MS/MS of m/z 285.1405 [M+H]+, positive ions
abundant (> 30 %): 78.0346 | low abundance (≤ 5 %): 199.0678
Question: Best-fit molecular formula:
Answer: C17H17FN2O
Question: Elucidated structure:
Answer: O=C(c1ccccn1)N(c1ccccc1F)C1CCCC1
Question: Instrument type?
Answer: Bruker timsTOF Pro 2
Question: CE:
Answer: 60 eV
Question: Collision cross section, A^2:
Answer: 163.2
